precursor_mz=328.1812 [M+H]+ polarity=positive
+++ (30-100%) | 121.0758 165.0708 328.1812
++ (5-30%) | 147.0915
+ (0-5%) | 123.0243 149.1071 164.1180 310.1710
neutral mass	327.1747
candidate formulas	C22H21N3 (+1.1 ppm), C19H22FN3O (-2.3 ppm), C14H31ClNO3P (+2.8 ppm); 16 CHNOPSFCl formulas within 5 ppm
formula	C19H22FN3O
class	Carbonyl compounds
name	Azaperone
smiles	O=C(CCCN1CCN(c2ccccn2)CC1)c1ccc(F)cc1
instrument	Orbitrap ID-X
collision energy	NCE 20%
